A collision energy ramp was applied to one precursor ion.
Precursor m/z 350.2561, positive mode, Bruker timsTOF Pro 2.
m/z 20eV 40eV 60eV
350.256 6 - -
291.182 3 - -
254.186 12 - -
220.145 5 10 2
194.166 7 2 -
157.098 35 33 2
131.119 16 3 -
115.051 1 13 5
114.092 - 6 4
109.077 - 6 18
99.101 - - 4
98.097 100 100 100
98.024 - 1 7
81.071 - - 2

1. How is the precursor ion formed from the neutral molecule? [M+H]+
2. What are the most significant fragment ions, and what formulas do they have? 254.186 C13H24N3O2+; 157.098 C7H13N2O2+; 131.119 C6H15N2O+; 115.051 C4H7N2O2+; 109.077 C6H9N2+; 98.097 C6H12N+
3. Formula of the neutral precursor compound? C18H31N5O2
4. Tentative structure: Cc1n[nH]c(C)c1C1CCCCCN1C(=O)NCCC(=O)NC(C)C
5. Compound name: 3-{[2-(3,5-dimethyl-1H-pyrazol-4-yl)azepane-1-carbonyl]amino}-N-(propan-2-yl)propanamide
